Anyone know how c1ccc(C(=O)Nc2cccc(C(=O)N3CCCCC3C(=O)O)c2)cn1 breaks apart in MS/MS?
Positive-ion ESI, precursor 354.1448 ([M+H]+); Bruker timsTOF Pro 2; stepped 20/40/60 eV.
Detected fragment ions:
HIGH [over 30%]: [225.067]
MID [5 to 30%]: [106.030 197.072 354.146 308.141 170.062]
LOW [up to 5%]: [169.077 78.035 84.082 142.066]
CCS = 181.3
